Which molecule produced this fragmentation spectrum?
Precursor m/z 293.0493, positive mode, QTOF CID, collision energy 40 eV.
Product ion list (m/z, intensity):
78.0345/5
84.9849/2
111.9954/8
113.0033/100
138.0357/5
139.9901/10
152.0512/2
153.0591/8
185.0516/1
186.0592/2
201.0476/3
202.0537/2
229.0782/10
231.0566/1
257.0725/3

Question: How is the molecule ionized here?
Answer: [M+H]+
Question: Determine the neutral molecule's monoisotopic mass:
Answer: 292.0415
Question: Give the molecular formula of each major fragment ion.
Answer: 257.0725 C14H10FN2O2+, 229.0782 C13H10FN2O+, 139.9901 C6H3ClNO+, 138.0357 C7H5FNO+
Question: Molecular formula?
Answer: C14H10ClFN2O2
Question: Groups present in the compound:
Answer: amide, benzene ring, pyridine, aryl fluoride, aryl chloride
Question: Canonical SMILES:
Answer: O=C(c1ccncc1Cl)N1CCOc2ccc(F)cc21
Question: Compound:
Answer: 4-(3-chloropyridine-4-carbonyl)-6-fluoro-3,4-dihydro-2H-1,4-benzoxazine
